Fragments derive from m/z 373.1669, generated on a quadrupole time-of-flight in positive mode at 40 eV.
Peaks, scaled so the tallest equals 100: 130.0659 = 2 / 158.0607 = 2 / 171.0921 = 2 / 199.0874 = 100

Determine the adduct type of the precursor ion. [M+H]+. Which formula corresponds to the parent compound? C22H20N4O2. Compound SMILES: Cc1ccccc1-n1ncc(C(=O)NCc2ncc(-c3ccccc3)o2)c1C.
